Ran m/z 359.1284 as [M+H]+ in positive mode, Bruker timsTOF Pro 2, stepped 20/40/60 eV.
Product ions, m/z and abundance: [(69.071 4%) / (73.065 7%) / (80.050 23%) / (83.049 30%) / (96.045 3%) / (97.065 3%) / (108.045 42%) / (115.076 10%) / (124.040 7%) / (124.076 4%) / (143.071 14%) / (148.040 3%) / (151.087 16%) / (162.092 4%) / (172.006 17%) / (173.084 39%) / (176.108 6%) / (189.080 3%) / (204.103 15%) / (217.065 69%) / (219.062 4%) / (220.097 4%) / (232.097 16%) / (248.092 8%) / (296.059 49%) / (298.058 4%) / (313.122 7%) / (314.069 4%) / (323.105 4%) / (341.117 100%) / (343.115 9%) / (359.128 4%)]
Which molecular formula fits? C15H22N2O6S
Which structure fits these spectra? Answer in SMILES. CN(C)S(=O)(=O)c1ccc(O)c(NC(=O)CC(C)(C)CC(=O)O)c1
